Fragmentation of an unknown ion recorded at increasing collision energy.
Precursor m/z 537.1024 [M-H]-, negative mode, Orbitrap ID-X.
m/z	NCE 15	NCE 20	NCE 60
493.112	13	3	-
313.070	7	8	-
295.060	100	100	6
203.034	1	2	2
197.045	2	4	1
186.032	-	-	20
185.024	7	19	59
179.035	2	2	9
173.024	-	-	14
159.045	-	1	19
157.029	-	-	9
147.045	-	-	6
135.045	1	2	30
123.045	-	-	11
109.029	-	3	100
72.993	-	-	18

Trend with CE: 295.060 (C17H11O5-) dominant early, 109.029 (C6H5O2-) dominant late.
Q: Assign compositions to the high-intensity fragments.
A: 493.112 C26H21O10-, 295.060 C17H11O5-, 186.032 C11H6O3-, 185.024 C11H5O3-, 173.024 C10H5O3-, 159.045 C10H7O2-, 135.045 C8H7O2-, 123.045 C7H7O2-
Q: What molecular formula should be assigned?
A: C27H22O12
Q: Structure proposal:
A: c1(O)cc(C2Oc3c(O)ccc(C=CC(=O)O)c3C2C(=O)OC(Cc2ccc(O)c(O)c2)C(=O)O)ccc1O
